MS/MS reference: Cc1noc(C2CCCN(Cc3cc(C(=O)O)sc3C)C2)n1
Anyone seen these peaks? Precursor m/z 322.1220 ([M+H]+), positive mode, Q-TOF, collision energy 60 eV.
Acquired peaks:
ProductMz|abundance
65.040|0.06
67.055|0.09
68.980|0.02
70.996|0.03
77.039|0.37
78.047|0.16
84.004|0.02
85.011|0.15
94.042|0.03
99.027|0.09
109.011|0.48
111.027|0.30
127.022|0.56
137.006|0.30
155.017|1.00
